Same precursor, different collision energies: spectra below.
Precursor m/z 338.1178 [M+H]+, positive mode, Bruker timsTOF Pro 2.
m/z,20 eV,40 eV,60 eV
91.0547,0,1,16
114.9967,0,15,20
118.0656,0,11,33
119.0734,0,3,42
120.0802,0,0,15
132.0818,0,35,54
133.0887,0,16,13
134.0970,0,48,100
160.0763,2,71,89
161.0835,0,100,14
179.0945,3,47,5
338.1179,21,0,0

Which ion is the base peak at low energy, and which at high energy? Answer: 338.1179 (C15H20N3O4S+) and 134.0970 (C9H12N+), respectively.
1. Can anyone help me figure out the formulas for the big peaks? 179.0945 C10H13NO2+, 161.0835 C10H11NO+, 160.0763 C10H10NO+, 134.0970 C9H12N+, 133.0887 C9H11N+, 132.0818 C9H10N+, 119.0734 C8H9N+, 118.0656 C8H8N+
2. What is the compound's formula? C15H19N3O4S
3. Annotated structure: c1ccc(CCC(=O)O)cc1N(C)S(=O)(=O)c1ccnn1CC
